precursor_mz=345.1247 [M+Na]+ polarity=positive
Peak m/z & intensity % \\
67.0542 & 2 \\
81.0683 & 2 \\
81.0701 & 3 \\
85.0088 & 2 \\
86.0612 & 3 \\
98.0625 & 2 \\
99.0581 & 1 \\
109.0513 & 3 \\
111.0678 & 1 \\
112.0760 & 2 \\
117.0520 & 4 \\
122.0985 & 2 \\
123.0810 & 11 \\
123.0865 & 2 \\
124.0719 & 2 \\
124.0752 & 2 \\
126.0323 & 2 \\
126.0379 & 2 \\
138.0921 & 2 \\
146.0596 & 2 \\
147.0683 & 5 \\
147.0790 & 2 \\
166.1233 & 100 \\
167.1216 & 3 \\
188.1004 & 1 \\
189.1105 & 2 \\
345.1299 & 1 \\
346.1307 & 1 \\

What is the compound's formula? C16H22N2O3S
Give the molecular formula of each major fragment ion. 166.1233 C10H16NO+, 123.0810 C8H11O+, 81.0701 C6H9+
Hydrogen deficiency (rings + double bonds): 7
What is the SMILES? O=C(NCCS(=O)(=O)Nc1ccccc1)C1C2CCCCC21
Instrument: Bruker timsTOF Pro 2
Energy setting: 40 eV
CCS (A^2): 187.5
